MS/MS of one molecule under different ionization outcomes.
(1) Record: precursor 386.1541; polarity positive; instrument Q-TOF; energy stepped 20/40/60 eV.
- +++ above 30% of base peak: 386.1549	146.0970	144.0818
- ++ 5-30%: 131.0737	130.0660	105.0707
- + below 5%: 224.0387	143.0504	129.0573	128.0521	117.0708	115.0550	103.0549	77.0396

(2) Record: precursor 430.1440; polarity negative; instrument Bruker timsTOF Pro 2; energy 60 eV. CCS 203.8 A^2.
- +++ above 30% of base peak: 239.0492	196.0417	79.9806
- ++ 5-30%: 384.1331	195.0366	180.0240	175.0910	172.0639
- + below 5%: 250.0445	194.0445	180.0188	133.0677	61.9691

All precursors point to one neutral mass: 385.1468 from 386.1541 as [M+H]+, 385.1458 from 430.1440 as [M+HCOO]-.
- Formula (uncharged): C20H23N3O3S
- Identify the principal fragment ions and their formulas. from the [M+H]+ precursor, 146.0970 C10H12N+; 144.0818 C10H10N+; 131.0737 C9H9N+; 130.0660 C9H8N+; 105.0707 C8H9+
- Give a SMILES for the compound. C1Cc2cc(C(=O)NC3CN(C)Cc4ccccc43)cc(S(N)(=O)=O)c2C1
